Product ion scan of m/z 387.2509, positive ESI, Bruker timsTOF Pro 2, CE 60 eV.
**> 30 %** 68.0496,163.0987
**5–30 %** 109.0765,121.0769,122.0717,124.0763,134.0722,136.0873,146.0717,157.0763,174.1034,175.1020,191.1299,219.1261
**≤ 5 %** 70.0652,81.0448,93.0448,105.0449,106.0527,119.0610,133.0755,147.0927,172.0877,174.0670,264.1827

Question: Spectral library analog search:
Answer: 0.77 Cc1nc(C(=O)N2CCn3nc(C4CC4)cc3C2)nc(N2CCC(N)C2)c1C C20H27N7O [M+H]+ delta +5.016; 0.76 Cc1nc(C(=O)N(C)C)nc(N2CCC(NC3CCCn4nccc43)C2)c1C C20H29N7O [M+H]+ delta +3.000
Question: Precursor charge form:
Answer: [M+H]+
Question: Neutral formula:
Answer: C20H30N6O2
Question: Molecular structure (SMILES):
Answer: CCc1onc(C)c1CNC1CCN(c2nc(C(=O)N(C)C)nc(C)c2C)C1
